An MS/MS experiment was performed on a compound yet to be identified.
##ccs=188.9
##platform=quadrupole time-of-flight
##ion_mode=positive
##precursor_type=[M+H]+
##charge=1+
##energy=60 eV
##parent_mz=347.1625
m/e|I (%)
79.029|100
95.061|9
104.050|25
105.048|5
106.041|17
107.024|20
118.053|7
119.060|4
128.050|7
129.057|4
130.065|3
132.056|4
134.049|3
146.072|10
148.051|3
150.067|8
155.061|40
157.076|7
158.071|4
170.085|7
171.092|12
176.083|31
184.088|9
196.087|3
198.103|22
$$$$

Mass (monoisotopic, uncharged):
346.1542
Assign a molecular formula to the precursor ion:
C19H19N6O+
Which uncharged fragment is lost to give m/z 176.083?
C10H9N3
Formula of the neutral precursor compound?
C19H18N6O
Resolved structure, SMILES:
O=C(c1cnccn1)N1CCN(c2ccnc(-c3ccccc3)n2)CC1
Common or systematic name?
2-phenyl-4-[4-(pyrazine-2-carbonyl)piperazin-1-yl]pyrimidine
